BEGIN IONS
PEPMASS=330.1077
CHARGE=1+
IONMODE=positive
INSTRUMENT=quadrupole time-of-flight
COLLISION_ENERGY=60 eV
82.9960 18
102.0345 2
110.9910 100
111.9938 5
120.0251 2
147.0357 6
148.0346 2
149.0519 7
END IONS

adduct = [M+H]+
neutral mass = 329.0998
precursor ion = C17H17FN3OS+
fragments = 149.0519 C8H6FN2+, 147.0357 C8H4FN2+, 110.9910 C5H3OS+
formula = C17H16FN3OS
rdbe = 11
groups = amide, aniline nitrogen, nitrile, benzene ring, piperidine, thiophene, aryl fluoride
name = N-[1-(4-cyano-2-fluorophenyl)piperidin-4-yl]thiophene-3-carboxamide
smiles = N#Cc1ccc(N2CCC(NC(=O)c3ccsc3)CC2)c(F)c1
